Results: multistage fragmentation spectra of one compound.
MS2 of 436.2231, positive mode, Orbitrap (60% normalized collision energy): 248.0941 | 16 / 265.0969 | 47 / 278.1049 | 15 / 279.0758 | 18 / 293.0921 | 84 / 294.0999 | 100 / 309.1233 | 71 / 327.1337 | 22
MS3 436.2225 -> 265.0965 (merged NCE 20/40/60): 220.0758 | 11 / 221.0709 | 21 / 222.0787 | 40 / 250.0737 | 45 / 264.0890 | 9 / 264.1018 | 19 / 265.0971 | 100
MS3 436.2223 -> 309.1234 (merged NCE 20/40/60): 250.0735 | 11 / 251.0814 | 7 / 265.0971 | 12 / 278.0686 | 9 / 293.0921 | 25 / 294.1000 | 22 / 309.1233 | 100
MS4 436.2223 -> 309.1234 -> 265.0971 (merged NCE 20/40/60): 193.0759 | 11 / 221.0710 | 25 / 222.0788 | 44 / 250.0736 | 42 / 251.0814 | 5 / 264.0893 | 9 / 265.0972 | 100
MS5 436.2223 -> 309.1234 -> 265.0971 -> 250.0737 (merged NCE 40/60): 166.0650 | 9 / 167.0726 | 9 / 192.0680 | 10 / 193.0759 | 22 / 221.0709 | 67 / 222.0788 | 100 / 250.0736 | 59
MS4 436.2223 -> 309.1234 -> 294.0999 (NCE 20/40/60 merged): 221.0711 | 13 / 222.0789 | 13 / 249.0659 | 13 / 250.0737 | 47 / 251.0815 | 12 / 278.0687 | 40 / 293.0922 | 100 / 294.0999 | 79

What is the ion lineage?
C25H30N3O4+ -(C9H17NO2)-> C16H13N2O2+
C25H30N3O4+ -(C7H13NO)-> C18H17N2O3+ -(C2H4O)-> C16H13N2O2+ -(CH3)-> C15H10N2O2+
C25H30N3O4+ -(C7H13NO)-> C18H17N2O3+ -(CH3)-> C17H14N2O3+
Adduct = [M+H]+
Formula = C25H29N3O4
Name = 6,7-DIMETHOXY-N-(4-METHOXYPHENYL)-2-(3-METHYLPIPERIDINE-1-CARBONYL)QUINOLIN-4-AMINE
Smiles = c1cc(OC)ccc1Nc1cc(C(=O)N2CCCC(C)C2)nc2cc(OC)c(OC)cc12
